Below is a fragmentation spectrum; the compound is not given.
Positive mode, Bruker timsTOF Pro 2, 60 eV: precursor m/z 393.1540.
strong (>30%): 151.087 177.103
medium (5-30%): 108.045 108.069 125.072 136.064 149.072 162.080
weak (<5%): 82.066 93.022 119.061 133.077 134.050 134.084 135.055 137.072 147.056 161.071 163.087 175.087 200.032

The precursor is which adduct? [M+H]+
Ion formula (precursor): C19H20F3N4O2+
Determine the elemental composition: C19H19F3N4O2
What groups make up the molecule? methoxy; tertiary amine; aniline nitrogen; benzene ring; pyridine; piperazine; trifluoromethyl
Structure, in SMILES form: COc1ccnc(N2CCN(Cc3nc4cc(C(F)(F)F)ccc4o3)CC2)c1
